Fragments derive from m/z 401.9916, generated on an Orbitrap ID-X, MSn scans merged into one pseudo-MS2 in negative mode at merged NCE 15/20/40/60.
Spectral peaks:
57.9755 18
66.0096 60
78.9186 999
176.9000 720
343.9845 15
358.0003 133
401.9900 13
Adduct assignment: [M-H]-
Predicted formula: C17H14BrN3O2S
Annotate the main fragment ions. 358.0003 C16H13BrN3S-, 176.9000 C2BrN3S-, 78.9186 Br-
Indicative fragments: 78.9186 = bromide
Compound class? Azoles / Triazoles
Structure, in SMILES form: O=C(O)CSc1nnc(Br)n1-c1ccc(C2CC2)c2ccccc12
Common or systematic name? Lesinurad
